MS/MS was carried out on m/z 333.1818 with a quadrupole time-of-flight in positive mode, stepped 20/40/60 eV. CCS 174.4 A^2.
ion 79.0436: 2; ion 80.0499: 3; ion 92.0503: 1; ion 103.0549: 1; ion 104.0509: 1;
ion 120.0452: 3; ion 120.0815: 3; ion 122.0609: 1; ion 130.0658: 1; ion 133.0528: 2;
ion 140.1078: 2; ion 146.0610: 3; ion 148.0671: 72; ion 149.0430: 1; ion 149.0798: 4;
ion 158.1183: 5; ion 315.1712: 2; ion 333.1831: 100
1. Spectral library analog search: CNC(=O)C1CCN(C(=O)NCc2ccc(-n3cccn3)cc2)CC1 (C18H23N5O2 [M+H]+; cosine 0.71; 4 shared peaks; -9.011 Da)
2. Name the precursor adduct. [M+H]+
3. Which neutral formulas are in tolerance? C18H24N2O4 (+2.8 ppm), C13H25ClN6O2 (+5.3 ppm), C8H26Cl2N10 (+7.9 ppm); 35 CHNOPSFCl formulas within 10 ppm
4. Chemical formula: C18H24N2O4
5. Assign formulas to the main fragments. 158.1183 C8H16NO2+, 120.0815 C8H10N+, 80.0499 C5H6N+
6. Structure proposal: O=C(O)CCC1CCN(C(=O)C2CCOC2c2ccncc2)CC1
